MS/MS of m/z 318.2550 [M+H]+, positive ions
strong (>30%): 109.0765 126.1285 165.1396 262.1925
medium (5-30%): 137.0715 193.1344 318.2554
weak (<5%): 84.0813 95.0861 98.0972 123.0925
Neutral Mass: 317.2467
Candidate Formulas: C16H32FN3O2 (-0.4 ppm), C18H36ClNO (-2.6 ppm), C19H31N3O (+3.2 ppm); 6 CHNOPSFCl formulas within 10 ppm
Formula: C19H31N3O
Rdbe: 6
Groups: amide, piperidine, pyrazole
Smiles: Cc1nn(CC(C)C)c(C)c1CC(=O)N1CCCC(C2CC2)C1
Instrument: Bruker timsTOF Pro 2
Collision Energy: 40 eV
Ccs: 187.3
